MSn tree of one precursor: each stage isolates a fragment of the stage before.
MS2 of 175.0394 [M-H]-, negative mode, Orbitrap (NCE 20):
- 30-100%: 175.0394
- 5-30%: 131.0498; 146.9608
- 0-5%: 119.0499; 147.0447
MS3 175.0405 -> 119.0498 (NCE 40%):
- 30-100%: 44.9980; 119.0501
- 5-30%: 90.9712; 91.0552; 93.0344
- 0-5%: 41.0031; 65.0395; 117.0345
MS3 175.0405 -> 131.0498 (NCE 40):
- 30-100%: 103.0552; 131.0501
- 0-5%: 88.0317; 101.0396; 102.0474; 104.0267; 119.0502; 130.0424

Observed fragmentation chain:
C10H7O3- -(C2O2)-> C8H7O-
C10H7O3- -(CO2)-> C9H7O-
Chemical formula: C10H8O3
Which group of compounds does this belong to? Coumarins and derivatives / Hydroxycoumarins
Record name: 6-Hydroxy-4-methylcoumarin
Resolved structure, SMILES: c1cc2oc(=O)cc(C)c2cc1O
